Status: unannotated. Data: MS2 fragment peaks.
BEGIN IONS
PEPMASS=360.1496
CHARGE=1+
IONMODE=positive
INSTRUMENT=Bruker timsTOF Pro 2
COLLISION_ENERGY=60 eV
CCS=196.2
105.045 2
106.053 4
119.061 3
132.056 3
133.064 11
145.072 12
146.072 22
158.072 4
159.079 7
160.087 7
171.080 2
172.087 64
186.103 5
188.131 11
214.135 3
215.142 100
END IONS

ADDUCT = [M+H]+
FORMULA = C17H21N5O2S
SMILES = Cn1cc(S(=O)(=O)Nc2ccc3[nH]c(C4CCCCC4)nc3c2)cn1
